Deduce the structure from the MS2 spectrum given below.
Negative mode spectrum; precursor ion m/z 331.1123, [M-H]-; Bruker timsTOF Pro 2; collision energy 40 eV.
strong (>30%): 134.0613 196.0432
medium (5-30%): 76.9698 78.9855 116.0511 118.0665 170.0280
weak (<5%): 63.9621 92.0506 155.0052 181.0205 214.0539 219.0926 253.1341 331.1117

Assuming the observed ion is [M-H]-, M is 331.1123 + 1.0073 = 332.1196 Da.
10 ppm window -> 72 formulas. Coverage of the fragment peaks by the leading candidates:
C17H20N2O3S +0.3 ppm, 100%
C14H21FN2O4S -3.1 ppm, 99%
C11H21N6O2PS +3.4 ppm, 99%
C10H17FN8O2S +5.0 ppm, 100%
Candidate C17H20N2O3S preferred (+0.3 ppm, RDBE 9); candidates such as C10H17FN8O2S achieve the same coverage only with more heteroatom kinds.
Identify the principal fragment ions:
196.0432 C9H10NO2S-, loss of C8H9NO
170.0280 C7H8NO2S-, loss of C10H11NO
134.0613 C8H8NO-, loss of C9H11NO2S
118.0665 C8H8N-, loss of C9H11NO3S
116.0511 C8H6N-, loss of C9H13NO3S
78.9855 CH3O2S-, loss of C16H16N2O
76.9698 CHO2S-, loss of C16H18N2O
Substructure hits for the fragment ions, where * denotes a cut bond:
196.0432 *C(C)c1ccccc1NS(C)(=O)=O
170.0280 *c1ccccc1NS(C)(=O)=O
134.0613 *NC(=O)c1cccc(C)c1
78.9855 *S(C)(=O)=O
Top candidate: N-[1-(2-methanesulfonamidophenyl)ethyl]-3-methylbenzamide, C17H20N2O3S, SMILES Cc1cccc(C(=O)NC(C)c2ccccc2NS(C)(=O)=O)c1
